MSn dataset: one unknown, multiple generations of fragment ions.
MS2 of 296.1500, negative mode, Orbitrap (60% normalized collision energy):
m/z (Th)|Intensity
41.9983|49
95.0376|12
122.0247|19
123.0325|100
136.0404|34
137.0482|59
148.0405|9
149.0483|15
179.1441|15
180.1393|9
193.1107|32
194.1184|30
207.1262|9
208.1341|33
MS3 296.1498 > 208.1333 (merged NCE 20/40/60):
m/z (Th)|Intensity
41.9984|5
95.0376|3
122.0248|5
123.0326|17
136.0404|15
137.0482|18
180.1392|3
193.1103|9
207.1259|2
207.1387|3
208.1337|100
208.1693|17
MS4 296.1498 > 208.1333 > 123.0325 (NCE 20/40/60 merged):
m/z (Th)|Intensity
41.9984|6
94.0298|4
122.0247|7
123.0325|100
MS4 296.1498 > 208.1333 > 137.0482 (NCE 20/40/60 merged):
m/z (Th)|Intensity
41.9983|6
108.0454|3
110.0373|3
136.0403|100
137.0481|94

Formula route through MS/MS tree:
C15H22NO5- -(C3H4O3)-> C12H18NO2- -(C6H13)-> C6H5NO2-
C15H22NO5- -(C3H4O3)-> C12H18NO2- -(C5H11)-> C7H7NO2-
1. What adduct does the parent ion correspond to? [M-H]-
2. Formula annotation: C15H23NO5
3. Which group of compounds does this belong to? Carboxylic acids and derivatives / Amino acids, peptides, and analogues
4. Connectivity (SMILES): O=C(O)C(C(C)O)N1C(=O)C(C)=C(CCCCCC)C1=O
